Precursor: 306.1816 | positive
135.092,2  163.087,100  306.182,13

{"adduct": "[M+H]+", "candidate_formulas": "C9H23N9OS (-1.0 ppm), C16H23N3O3 (+1.3 ppm), C13H24FN3O4 (-2.5 ppm), C14H28NO4P (-4.2 ppm), C10H24N7O2P (+4.6 ppm); 8 CHNOPSFCl formulas within 5 ppm", "formula": "C16H23N3O3", "precursor_ion": "C16H24N3O3+", "smiles": "CCn1cc(C(=O)N2CCCCC2CC(=O)O)c(C2CC2)n1", "instrument": "Orbitrap ID-X", "collision_energy": "NCE 20%"}
